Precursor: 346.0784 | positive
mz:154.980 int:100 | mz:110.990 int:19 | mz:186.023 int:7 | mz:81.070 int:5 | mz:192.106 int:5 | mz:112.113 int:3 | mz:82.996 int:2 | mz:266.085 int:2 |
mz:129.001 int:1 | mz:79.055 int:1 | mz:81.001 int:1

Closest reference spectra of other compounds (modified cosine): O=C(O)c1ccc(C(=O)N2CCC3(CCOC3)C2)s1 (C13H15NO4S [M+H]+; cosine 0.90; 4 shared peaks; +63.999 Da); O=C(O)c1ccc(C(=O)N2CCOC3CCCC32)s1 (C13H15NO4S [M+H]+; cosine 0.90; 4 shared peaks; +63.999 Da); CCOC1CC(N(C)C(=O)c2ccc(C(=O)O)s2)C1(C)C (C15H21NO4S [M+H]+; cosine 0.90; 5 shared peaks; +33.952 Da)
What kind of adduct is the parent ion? [M+H]+
Possible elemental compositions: C14H19NO5S2 (+1.9 ppm), C12H13F6N3S (-6.7 ppm), C20H12FN3S (-7.2 ppm), C10H12F5N5OS (+8.3 ppm); 94 CHNOPSFCl formulas within 10 ppm
Predicted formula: C14H19NO5S2
MS2 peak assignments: 186.023 C7H8NO3S+, 154.980 C6H3O3S+, 110.990 C5H3OS+
Proposed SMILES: S(C)(=O)(=O)C1CCCCC1N(C)C(=O)c1ccc(C(=O)O)s1
Instrument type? Bruker timsTOF Pro 2
CE: 40 eV
CCS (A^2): 174.1
